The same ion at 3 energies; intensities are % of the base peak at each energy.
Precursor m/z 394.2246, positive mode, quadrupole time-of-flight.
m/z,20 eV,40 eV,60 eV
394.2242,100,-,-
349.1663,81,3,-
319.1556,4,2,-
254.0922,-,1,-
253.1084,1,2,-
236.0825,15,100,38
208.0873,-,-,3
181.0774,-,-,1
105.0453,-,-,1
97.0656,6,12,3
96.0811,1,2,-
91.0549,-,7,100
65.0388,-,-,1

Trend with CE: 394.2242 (C22H28N5O2+) dominant early, 91.0549 (C7H7+) dominant late.
Adduct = [M+H]+
Formula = C22H27N5O2
Name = 1-benzyl-N-{[4-(dimethylamino)oxan-4-yl]methyl}-1H-pyrazolo[3,4-b]pyridine-5-carboxamide
Smiles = n1(Cc2ccccc2)ncc2cc(C(=O)NCC3(N(C)C)CCOCC3)cnc21
